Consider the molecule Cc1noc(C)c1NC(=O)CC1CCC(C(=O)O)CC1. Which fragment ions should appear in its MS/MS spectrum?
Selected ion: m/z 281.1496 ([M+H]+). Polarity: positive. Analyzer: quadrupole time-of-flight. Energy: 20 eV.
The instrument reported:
tall [30-100%] | 81.0710; 95.0864; 113.0719; 123.0812; 235.1448; 281.1502
medium [5-30%] | 79.0558; 86.0612; 96.0454; 141.0919; 151.0763; 152.1077; 194.1183; 263.1397
short [0-5%] | 105.0705; 114.0559
